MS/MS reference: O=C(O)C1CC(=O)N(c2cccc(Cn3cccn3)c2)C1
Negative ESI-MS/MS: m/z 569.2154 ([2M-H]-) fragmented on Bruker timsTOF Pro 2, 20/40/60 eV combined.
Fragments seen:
s, >30% | 284.1048 [C15H14N3O3-]
m, 5-30% | 99.0095 [C4H3O3-]	198.0669 [C11H8N3O-]	240.1148 [C14H14N3O-]
w, <5% | 254.0941 [C14H12N3O2-]
Collision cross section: 227.3
